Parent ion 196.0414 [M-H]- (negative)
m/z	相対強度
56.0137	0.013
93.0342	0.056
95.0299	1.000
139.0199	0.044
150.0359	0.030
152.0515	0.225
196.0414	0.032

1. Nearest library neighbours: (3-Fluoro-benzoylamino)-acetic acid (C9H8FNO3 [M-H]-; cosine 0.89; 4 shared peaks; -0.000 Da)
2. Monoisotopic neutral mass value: 197.0488
3. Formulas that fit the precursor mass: C6H13Cl2N3 (+0.1 ppm), C9H8FNO3 (-0.7 ppm), C5H7N7S (+1.6 ppm), C4H9ClFN5O (+3.6 ppm); 5 CHNOPSFCl formulas within 5 ppm
4. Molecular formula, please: C9H8FNO3
5. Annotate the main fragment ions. 152.0515 C8H7FNO-; 95.0299 C6H4F-
6. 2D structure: O=C(O)CNC(=O)c1ccc(F)cc1
7. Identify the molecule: p-Fluorohippuric acid
8. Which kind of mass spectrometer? Orbitrap ID-X
9. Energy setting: NCE 30
